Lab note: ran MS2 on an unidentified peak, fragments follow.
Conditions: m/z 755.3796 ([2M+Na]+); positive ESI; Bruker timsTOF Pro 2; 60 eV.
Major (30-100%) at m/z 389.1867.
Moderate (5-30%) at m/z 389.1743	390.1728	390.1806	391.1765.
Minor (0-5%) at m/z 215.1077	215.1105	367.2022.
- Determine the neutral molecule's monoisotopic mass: 366.1943
- Precursor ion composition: C44H52N4NaO6+
- Elemental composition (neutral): C22H26N2O3
- Functional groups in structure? amide, alcohol, aniline nitrogen, benzene ring, piperidine
- What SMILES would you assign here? c1ccc2c(c1)OCCC2CC(=O)Nc1ccccc1N1CCC(O)CC1
- Can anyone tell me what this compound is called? 2-(3,4-dihydro-2H-1-benzopyran-4-yl)-N-[2-(4-hydroxypiperidin-1-yl)phenyl]acetamide
